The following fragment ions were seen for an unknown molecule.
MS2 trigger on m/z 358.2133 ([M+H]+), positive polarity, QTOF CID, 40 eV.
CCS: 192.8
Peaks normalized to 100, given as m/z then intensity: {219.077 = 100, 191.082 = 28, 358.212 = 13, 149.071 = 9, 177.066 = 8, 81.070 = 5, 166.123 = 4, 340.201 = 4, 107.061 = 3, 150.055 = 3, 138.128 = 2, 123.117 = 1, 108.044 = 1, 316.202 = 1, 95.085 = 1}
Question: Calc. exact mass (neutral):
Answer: 357.2052
Question: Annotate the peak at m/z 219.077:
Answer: C11H11N2O3+
Question: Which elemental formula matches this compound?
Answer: C20H27N3O3
Question: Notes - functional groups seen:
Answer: amide; benzene ring; piperidine
Question: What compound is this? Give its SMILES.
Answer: CC(=O)Nc1cc(NC(C)=O)cc(C(=O)N2CCC3CCCCC3C2)c1
